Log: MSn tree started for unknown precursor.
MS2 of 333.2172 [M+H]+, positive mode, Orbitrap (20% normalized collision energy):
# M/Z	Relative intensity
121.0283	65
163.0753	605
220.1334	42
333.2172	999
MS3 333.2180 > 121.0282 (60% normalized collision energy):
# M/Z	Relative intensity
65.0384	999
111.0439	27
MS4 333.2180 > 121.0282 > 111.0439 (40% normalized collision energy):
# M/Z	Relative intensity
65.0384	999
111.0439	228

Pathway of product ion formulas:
C19H29N2O3+ -(C12H24N2O)-> C7H5O2+
- Identify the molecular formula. C19H28N2O3
- Putative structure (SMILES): CC(C)Oc1ccc(C(=O)N2CCCN(C3CCOC3)CC2)cc1
